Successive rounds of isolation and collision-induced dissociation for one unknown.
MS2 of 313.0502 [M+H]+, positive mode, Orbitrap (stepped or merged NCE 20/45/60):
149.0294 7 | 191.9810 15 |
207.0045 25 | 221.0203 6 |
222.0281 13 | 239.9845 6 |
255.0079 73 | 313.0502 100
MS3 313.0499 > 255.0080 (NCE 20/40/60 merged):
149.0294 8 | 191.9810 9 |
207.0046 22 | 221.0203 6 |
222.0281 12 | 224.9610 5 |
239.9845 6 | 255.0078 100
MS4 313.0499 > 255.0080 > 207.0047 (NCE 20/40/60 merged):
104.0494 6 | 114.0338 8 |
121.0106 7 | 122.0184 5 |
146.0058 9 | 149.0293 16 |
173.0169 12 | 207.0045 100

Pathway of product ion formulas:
C13H17N2OS3+ -(C3H6O)-> C10H11N2S3+ -(CH4S)-> C9H7N2S2+
{"formula": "C13H16N2OS3", "smiles": "c1(SC)nc(SC)nc2sc3c(c12)CC(C)(C)OC3"}
